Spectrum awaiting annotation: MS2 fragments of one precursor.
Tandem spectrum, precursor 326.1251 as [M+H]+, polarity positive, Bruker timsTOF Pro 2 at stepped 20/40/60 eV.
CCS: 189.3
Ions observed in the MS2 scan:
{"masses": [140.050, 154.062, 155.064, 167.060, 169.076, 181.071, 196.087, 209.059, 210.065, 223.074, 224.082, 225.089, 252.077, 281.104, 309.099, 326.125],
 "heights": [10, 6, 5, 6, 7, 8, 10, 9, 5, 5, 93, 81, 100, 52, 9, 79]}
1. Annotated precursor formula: C16H16N5O3+
2. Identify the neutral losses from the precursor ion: CH3NO (formamide (or NH3 + CO)) to 281.104
3. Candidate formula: C16H15N5O3
4. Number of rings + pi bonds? 12
5. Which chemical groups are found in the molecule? amide, benzene ring, pyridine, imidazole
6. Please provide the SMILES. O=c1[nH]c2ncc(-c3cccc(C(=O)NCC(N)=O)c3)cc2n1C
